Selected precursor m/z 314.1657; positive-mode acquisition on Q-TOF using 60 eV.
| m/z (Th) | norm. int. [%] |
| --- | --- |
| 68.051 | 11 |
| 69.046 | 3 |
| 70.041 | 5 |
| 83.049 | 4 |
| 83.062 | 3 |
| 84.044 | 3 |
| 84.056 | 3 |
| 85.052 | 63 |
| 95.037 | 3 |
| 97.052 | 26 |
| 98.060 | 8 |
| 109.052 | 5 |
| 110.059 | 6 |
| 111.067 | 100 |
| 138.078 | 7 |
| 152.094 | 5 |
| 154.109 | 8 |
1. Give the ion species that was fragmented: [M+H]+
2. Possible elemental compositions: C11H28N3O3PS (-1.5 ppm), C13H23N5O2S (+3.8 ppm), C15H21F2N3O2 (-5.6 ppm), C10H19N9O3 (-8.5 ppm); 29 CHNOPSFCl formulas within 10 ppm
3. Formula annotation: C13H23N5O2S
4. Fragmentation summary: 111.067 C4H7N4+; 97.052 C3H5N4+; 85.052 C2H5N4+
5. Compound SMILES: S(=O)(=O)(CC1CCCCC1)N1CCN(c2nc[nH]n2)CC1
